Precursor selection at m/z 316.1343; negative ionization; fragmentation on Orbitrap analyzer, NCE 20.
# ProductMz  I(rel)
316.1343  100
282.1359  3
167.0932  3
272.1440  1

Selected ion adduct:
[M-H]-
Possible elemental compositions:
C21H19NO2 (0.0 ppm), C14H19N7S (-2.2 ppm), C8H18F3N7O3 (-2.4 ppm), C16H20ClN5 (+2.7 ppm), C15H25Cl2N3 (-3.1 ppm); 21 CHNOPSFCl formulas within 5 ppm
Q: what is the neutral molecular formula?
C21H19NO2
Equivalents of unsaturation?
13
Annotated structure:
O=c1c(-c2ccccc2)c(O)c2c(n1-c1ccccc1)CCCC2
